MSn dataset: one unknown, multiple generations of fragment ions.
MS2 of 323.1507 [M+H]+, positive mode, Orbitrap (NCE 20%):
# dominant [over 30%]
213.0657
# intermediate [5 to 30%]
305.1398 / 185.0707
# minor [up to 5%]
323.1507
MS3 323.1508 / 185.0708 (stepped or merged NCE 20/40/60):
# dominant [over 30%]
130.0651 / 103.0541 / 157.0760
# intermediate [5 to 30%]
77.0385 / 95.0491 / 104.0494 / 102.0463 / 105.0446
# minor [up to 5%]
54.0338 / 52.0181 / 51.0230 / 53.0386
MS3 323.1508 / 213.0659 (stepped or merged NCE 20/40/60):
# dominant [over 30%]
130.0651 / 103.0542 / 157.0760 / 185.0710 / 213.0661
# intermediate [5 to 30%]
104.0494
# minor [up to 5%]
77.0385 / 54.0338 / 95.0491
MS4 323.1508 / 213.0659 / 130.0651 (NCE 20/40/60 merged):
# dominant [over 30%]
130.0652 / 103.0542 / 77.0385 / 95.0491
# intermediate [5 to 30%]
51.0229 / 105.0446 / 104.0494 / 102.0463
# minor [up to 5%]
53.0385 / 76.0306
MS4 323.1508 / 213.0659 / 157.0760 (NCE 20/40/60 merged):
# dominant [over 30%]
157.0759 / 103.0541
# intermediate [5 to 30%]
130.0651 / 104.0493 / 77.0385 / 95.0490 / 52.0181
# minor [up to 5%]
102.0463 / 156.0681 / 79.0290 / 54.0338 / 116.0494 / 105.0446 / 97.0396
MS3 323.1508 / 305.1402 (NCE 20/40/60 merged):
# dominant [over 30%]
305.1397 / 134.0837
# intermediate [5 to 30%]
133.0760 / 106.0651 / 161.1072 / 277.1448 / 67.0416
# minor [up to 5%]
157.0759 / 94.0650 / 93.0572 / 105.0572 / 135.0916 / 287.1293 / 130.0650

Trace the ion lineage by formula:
C18H19N4O2+, minus C7H10N2O gives C11H9N2O+
C18H19N4O2+, minus C6H10N2 gives C12H9N2O2+, minus C2O2 gives C10H9N2+
C18H19N4O2+, minus H2O gives C18H17N4O+
Elemental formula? C18H18N4O2. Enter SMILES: N(CCn1cccc1)C(=O)Cn1cc(-c2ccccc2)ncc1=O.
